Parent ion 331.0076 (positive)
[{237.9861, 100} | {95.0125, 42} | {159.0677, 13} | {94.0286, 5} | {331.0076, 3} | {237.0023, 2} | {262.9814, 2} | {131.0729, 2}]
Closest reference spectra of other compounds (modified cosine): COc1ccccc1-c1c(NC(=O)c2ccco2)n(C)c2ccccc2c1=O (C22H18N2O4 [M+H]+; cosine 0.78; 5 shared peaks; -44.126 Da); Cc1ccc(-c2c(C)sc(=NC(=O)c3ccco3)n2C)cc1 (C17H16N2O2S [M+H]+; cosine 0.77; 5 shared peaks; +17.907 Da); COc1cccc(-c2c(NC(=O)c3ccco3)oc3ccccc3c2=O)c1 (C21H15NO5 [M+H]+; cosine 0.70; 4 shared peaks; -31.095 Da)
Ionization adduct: [M+H]+
Elemental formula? C15H11BrN2O2
Ion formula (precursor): C15H12BrN2O2+
Can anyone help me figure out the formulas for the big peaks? 95.0125 C5H3O2+, 94.0286 C5H4NO+
Annotated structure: Cc1cc(NC(=O)c2ccco2)c2cc(Br)ccc2n1
Instrument: Orbitrap ID-X
CE: NCE 45%
